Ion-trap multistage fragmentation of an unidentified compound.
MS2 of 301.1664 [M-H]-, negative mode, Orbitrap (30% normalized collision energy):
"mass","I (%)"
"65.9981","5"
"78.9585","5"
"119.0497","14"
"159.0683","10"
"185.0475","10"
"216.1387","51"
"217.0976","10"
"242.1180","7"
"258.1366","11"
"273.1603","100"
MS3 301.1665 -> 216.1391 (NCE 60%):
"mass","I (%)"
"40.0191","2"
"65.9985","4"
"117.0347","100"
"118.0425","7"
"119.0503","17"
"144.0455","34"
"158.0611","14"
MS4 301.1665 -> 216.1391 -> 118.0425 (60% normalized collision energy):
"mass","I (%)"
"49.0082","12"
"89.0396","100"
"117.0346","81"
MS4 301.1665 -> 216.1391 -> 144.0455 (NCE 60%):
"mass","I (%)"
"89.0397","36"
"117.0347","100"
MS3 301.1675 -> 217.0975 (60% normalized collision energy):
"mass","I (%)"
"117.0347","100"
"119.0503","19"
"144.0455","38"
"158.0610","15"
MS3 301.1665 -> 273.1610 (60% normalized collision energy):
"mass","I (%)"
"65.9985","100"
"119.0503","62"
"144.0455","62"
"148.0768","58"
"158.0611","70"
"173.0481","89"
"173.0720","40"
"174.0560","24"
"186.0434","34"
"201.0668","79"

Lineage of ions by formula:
C16H21N4O2- -(N2)-> C16H21N2O2-
{"formula": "C16H22N4O2", "smiles": "CC(c1cccc(O)c1)N(C)C(=O)c1cn(C(C)(C)C)nn1"}
